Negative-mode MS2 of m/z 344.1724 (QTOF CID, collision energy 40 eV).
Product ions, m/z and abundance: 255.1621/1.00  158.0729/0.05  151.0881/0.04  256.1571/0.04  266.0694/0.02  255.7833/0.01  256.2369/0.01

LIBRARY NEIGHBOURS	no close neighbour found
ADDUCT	[M+HCOO]-
FORMULA	C16H21N5O
FRAGMENTS	256.1571 C14H18N5-, 255.1621 C15H19N4-, 158.0729 C9H8N3-
SMILES	Cc1cccc2c(N3CCCCC3CNC(N)=O)ncnc12
NAME	{[1-(8-methylquinazolin-4-yl)piperidin-2-yl]methyl}urea
